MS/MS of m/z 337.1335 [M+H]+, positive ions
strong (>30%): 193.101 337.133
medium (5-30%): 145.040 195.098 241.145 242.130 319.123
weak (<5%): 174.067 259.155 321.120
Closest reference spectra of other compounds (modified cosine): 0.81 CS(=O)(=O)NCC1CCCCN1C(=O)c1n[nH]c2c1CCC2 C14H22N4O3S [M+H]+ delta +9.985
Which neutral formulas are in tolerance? C11H23ClF2N2O5 (-0.4 ppm), C10H23F3N4OS2 (-0.9 ppm), C15H20N4O3S (+1.8 ppm); 66 CHNOPSFCl formulas within 10 ppm
Predicted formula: C15H20N4O3S
Which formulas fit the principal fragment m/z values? 319.123 C15H19N4O2S+; 259.155 C14H19N4O+; 242.130 C14H16N3O+; 241.145 C14H17N4+; 145.040 C8H5N2O+
Translate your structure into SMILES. c1ccc2c(C(=O)N3CCCCC3CNS(C)(=O)=O)n[nH]c2c1
MS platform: Bruker timsTOF Pro 2
Collision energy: 20 eV
Collision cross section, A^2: 173.0
